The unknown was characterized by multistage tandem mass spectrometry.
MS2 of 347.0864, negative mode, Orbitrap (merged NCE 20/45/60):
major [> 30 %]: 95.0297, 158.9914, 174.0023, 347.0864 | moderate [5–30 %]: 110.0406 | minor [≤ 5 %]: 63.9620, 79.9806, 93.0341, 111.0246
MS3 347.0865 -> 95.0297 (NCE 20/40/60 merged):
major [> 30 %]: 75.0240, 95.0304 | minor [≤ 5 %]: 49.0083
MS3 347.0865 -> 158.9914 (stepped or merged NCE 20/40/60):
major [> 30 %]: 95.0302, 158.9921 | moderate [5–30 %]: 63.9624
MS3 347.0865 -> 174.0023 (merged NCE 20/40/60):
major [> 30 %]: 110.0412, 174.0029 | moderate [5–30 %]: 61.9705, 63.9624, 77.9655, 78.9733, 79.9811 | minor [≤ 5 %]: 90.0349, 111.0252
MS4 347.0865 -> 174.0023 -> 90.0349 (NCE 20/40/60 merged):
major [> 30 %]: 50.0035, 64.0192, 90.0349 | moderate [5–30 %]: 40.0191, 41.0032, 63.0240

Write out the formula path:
C17H16FN2O3S- -(C11H12N2O3S)-> C6H4F-
Question: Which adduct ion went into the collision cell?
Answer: [M-H]-
Question: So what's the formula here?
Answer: C17H17FN2O3S
Question: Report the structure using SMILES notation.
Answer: O=C1CCC(NS(=O)(=O)c2ccc(F)cc2)C(c2ccccc2)N1
Question: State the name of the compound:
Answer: rac-4-fluoro-N-[(2R,3S)-6-oxo-2-phenylpiperidin-3-yl]benzene-1-sulfonamide
